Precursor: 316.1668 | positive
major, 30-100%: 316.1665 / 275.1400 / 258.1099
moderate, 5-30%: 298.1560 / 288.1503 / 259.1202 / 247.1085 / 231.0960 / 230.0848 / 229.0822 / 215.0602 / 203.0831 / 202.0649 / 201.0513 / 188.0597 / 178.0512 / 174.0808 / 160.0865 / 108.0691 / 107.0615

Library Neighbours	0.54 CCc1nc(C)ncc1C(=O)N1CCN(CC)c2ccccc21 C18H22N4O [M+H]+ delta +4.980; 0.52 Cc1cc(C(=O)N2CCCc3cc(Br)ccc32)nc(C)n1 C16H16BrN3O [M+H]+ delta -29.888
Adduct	[M+H]+
Neutral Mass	315.1583
Formula	C17H21N3O3
Fragments	298.1560 C17H20N3O2+, 108.0691 C6H8N2+, 107.0615 C6H7N2+
Neutral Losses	H2O (water) to 298.1560
Smiles	c1(NC(=O)c2cc(C)nc(C)n2)cc(OCC)cc(OCC)c1
Instrument	Bruker timsTOF Pro 2
Collision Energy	stepped 20/40/60 eV
Ccs	192.2
